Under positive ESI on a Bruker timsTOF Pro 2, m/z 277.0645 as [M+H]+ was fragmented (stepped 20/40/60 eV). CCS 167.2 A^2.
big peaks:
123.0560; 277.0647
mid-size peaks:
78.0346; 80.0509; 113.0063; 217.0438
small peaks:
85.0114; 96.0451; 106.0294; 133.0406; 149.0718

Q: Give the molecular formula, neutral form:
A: C13H12N2O3S
Q: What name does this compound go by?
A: 3-[(pyridin-3-yl)formamido]-3-(thiophen-2-yl)propanoic acid
Q: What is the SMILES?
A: O=C(O)CC(NC(=O)c1cccnc1)c1cccs1
